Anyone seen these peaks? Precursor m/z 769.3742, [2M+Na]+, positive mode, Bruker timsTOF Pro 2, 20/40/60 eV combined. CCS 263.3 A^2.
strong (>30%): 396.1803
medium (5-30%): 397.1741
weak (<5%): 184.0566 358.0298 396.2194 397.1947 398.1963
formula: C19H24FN5O2
precursor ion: C38H48F2N10NaO4+
